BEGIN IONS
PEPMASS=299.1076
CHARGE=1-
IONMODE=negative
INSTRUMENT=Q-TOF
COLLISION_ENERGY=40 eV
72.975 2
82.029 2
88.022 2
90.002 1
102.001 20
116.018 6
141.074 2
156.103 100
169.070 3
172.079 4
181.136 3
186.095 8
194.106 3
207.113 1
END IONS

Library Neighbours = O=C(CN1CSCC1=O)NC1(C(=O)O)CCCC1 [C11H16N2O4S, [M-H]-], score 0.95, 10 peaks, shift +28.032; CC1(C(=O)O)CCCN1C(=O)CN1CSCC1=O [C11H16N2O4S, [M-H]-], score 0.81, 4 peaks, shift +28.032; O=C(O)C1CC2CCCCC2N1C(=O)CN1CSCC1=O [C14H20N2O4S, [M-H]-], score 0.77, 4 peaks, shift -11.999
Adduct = [M-H]-
Neutral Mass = 300.1144
Candidate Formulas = C13H20N2O4S (+1.7 ppm), C11H25O5PS (-3.8 ppm), C18H17FO3 (-4.3 ppm), C8H21ClN6O2S (+4.5 ppm), C13H17FN2O5 (+9.1 ppm); 44 CHNOPSFCl formulas within 10 ppm
Formula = C13H20N2O4S
Groups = carboxylic acid, amide, lactam, thioether
Name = 4-methyl-1-[2-(4-oxo-1,3-thiazolidin-3-yl)acetamido]cyclohexane-1-carboxylic acid
Smiles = CC1CCC(NC(=O)CN2CSCC2=O)(C(=O)O)CC1
